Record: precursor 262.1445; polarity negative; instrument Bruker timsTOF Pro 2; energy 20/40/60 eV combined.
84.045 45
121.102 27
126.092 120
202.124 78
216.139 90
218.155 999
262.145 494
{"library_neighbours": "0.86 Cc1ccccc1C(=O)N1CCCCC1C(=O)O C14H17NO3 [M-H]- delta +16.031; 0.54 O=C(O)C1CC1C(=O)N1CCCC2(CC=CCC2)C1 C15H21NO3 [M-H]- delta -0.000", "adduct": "[M-H]-", "candidate_formulas": "C13H23F2NS (-0.6 ppm), C15H21NO3 (-1.4 ppm), C8H21N7OS (-4.0 ppm), C8H18FN7O2 (+4.5 ppm); 9 CHNOPSFCl formulas within 10 ppm", "formula": "C15H21NO3", "fragments": "218.155 C14H20NO-, 216.139 C14H18NO-, 202.124 C13H16NO-, 126.092 C7H12NO-, 84.045 C4H6NO-", "smiles": "O=C(O)C1(C(=O)N2CCCC3(CC=CCC3)C2)CC1", "name": "1-{2-azaspiro[5.5]undec-8-ene-2-carbonyl}cyclopropane-1-carboxylic acid"}
